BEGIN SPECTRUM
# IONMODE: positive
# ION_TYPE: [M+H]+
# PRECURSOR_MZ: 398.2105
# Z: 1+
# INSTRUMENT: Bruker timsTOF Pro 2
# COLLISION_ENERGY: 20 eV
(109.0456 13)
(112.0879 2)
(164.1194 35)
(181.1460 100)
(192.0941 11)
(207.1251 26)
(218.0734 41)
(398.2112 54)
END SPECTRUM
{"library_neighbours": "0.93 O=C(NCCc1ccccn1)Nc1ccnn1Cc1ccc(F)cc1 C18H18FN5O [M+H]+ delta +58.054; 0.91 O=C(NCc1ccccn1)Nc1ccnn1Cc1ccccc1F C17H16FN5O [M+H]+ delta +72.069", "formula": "C20H24FN7O", "diagnostic_ions": "109.0456 = fluorobenzyl", "rdbe": "12", "smiles": "Cn1cc(N2CCCC(NC(=O)Nc3ccnn3Cc3ccc(F)cc3)C2)cn1", "name": "3-{1-[(4-fluorophenyl)methyl]-1H-pyrazol-5-yl}-1-[1-(1-methyl-1H-pyrazol-4-yl)piperidin-3-yl]urea"}
